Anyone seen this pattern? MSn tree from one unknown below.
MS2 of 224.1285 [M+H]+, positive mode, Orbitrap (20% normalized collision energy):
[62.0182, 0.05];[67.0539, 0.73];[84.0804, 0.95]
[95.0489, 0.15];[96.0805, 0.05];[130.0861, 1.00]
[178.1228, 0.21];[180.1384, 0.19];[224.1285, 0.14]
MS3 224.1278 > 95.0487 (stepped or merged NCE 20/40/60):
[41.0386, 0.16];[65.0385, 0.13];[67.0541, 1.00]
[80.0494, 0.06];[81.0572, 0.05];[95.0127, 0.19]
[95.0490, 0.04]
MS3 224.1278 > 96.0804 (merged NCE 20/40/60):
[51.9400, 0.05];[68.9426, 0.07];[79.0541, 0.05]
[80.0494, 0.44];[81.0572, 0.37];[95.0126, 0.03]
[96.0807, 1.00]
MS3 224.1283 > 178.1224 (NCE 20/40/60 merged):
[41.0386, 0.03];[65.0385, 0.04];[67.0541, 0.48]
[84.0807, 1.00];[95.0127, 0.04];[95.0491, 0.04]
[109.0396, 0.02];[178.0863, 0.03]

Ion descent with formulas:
C12H18NO3+ -(C6H11NO2)-> C6H7O+
C12H18NO3+ -(C6H8O3)-> C6H10N+
C12H18NO3+ -(CH2O2)-> C11H16NO+
FORMULA	C12H17NO3
SMILES	OC(=O)C1(NC(=O)C2CC=CC2)CCCC1
